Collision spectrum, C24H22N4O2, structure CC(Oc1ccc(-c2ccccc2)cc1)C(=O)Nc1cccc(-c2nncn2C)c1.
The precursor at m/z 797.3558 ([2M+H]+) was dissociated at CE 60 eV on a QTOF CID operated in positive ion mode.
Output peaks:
large [over 30%] at m/z 229.1087 / 399.1827.
small [up to 5%] at m/z 187.1100 / 201.1163 / 231.1144.
CCS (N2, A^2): 281.5
